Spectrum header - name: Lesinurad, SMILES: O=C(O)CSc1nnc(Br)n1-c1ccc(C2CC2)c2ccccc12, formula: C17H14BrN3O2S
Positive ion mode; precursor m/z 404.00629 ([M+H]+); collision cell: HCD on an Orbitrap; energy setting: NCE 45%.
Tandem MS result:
105.92860 [43.2%]
132.93957 [100.0%]
165.07011 [18.2%]
166.07822 [8.7%]
167.08588 [26.2%]
179.08578 [16.7%]
207.09218 [20.9%]
219.09224 [13.6%]
220.10010 [22.0%]
221.10799 [50.7%]
225.06136 [19.0%]
239.06448 [12.5%]
246.10321 [17.8%]
264.05984 [9.2%]
278.07574 [28.5%]
279.08356 [22.8%]
